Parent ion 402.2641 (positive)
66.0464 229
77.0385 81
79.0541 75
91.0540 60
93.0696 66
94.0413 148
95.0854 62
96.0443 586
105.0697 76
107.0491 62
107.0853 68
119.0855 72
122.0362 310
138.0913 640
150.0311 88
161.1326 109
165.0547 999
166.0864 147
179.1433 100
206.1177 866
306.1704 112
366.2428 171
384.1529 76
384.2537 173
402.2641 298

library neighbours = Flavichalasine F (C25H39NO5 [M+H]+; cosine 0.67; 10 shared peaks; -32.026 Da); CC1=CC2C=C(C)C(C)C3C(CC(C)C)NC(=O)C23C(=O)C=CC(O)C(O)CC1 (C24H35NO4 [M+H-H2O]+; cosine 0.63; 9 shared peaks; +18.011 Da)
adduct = [M+H-H2O]+
formula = C24H37NO5
fragments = 384.2537 C24H34NO3+, 96.0443 C5H6NO+, 66.0464 C5H6+
np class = Alkaloids; Pseudoalkaloids; Cytochalasan alkaloids
smiles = C1CC(C)=CC2C=C(C)C(C)C3C(CC(C)C)NC(=O)C23C(=O)CC(O)C(O)C1O
instrument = Orbitrap ID-X, MSn scans merged into one pseudo-MS2
collision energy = NCE 15/20/40/60 merged
